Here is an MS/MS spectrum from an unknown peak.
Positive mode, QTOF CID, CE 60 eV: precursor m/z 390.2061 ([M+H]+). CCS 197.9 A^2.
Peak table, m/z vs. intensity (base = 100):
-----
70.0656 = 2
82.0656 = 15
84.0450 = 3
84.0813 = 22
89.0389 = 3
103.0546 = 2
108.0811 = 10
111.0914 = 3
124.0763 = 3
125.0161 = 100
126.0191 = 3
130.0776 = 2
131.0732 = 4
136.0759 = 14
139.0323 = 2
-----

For [M+H]+ the neutral molecule weighs 390.2061 - 1.0073 = 389.1988.
Of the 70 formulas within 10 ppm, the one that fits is C20H28ClN5O (+1.5 ppm, RDBE 9).
Peak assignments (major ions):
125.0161 C7H6Cl+, loss of C13H23N5O; chlorobenzyl
89.0389 C7H5+, loss of C13H24ClN5O
84.0813 C5H10N+, loss of C15H19ClN4O; tetrahydropyridinium (piperidine type)
82.0656 C5H8N+, loss of C15H21ClN4O
Likely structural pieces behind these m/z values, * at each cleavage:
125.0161 *C(*)c1ccccc1Cl
84.0813 *C1CCNCC1
82.0656 *C1CCNCC1
Identified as Cc1c(C(=O)N(C)C(c2ccccc2Cl)C(C)C)nnn1C1CCNCC1 (molecular formula C20H28ClN5O).
